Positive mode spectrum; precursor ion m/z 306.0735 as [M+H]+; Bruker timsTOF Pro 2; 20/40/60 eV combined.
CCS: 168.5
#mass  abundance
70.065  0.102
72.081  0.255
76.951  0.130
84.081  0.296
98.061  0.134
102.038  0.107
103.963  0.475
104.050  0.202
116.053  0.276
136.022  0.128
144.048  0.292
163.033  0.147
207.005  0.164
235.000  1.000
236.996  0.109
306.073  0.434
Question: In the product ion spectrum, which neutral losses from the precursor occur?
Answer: C4H9N (pyrrolidine) to 235.000
Question: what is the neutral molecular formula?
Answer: C14H15N3OS2
Question: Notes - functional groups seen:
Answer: amide, thioether, benzene ring, pyrrolidine
Question: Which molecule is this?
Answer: 2-[(3-phenyl-1,2,4-thiadiazol-5-yl)sulfanyl]-1-(pyrrolidin-1-yl)ethan-1-one
Question: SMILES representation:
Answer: O=C(CSc1nc(-c2ccccc2)ns1)N1CCCC1
